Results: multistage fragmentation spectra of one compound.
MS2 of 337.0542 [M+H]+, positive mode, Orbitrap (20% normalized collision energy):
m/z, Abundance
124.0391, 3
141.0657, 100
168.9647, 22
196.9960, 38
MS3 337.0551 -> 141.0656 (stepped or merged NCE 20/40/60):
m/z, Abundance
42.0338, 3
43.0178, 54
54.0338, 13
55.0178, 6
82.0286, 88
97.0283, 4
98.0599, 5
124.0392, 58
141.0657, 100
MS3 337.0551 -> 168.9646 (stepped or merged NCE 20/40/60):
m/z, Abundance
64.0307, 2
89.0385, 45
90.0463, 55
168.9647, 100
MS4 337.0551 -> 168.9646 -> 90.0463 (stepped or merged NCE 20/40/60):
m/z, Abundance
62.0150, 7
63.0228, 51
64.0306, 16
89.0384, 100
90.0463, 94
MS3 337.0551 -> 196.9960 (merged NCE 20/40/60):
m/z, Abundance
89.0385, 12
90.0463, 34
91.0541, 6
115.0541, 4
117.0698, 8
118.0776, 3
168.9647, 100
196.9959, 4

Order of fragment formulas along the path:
C15H18BrN2O2+ -(C9H9Br)-> C6H9N2O2+
C15H18BrN2O2+ -(C6H8N2O2)-> C9H10Br+
- Formula: C15H17BrN2O2
- SMILES: Cc1noc(C)c1C(=O)NC(C)(C)c1ccccc1Br
- Name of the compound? N-[2-(2-bromophenyl)propan-2-yl]-3,5-dimethyl-1,2-oxazole-4-carboxamide
